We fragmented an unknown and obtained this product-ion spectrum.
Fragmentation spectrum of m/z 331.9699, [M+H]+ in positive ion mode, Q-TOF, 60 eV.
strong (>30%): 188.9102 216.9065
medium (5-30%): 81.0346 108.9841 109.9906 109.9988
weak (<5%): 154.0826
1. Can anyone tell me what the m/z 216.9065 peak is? C7H3BrClO+
2. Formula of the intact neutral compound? C12H11BrClNO3
3. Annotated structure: O=C(NC1CC(C(=O)O)C1)c1ccc(Br)cc1Cl
